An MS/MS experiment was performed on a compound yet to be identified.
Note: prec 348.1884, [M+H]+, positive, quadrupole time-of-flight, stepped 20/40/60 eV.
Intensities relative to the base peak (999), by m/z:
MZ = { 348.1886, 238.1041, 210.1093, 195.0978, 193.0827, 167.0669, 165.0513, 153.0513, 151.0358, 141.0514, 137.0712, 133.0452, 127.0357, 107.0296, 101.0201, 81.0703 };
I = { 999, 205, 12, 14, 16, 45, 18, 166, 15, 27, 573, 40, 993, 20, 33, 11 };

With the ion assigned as [M+H]+, the free molecule has mass 348.1884 - 1.0073 = 347.1811.
The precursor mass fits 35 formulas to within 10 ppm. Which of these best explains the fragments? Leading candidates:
C19H23F2N3O +0.6 ppm, 99%
C16H24F3N3O2 -2.7 ppm, 87%
C16H27F2N3OS -9.1 ppm, 86%
Taking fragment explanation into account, C19H23F2N3O ranks highest (+0.6 ppm; RDBE 9).
Sub-formulas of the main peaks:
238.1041 C13H14F2NO+, loss of C6H10N2
167.0669 C10H9F2+, loss of C9H15N3O
153.0513 C9H7F2+, loss of C10H17N3O
137.0712 C7H9N2O+, loss of C12H15F2N
133.0452 C9H6F+, loss of C10H18FN3O
127.0357 C7H5F2+, loss of C12H19N3O
Proposed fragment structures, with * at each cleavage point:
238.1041 *C(=O)N1CCC(Cc2ccc(F)c(F)c2)CC1
137.0712 *C(=O)c1c(C)nn(C)c1C
127.0357 *Cc1ccc(F)c(F)c1
Candidate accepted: Cc1nn(C)c(C)c1C(=O)N1CCC(Cc2ccc(F)c(F)c2)CC1, C19H23F2N3O.
